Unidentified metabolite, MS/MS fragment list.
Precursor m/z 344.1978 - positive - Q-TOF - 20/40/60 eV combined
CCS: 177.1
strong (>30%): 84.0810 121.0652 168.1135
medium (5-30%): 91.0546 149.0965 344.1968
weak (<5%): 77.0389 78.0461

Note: [M+H]+ assumed; M = 344.1978 - 1.0073 = 343.1905 Da.
Of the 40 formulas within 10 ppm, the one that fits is C19H25N3O3 (+2.7 ppm, RDBE 9).
Interpretation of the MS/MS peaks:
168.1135 C8H14N3O+, loss of C11H12O2
149.0965 C10H13O+, loss of C9H13N3O2
121.0652 C8H9O+, loss of C11H17N3O2; methoxybenzyl
91.0546 C7H7+, loss of C12H19N3O3; benzyl/tropylium
84.0810 C5H10N+, loss of C14H16N2O3; tetrahydropyridinium (piperidine type)
77.0389 C6H5+, loss of C13H21N3O3; phenyl
The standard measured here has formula C19H25N3O3 and structure COc1ccc(CC(C)C(=O)N2CCCCC2c2noc(C)n2)cc1.
Without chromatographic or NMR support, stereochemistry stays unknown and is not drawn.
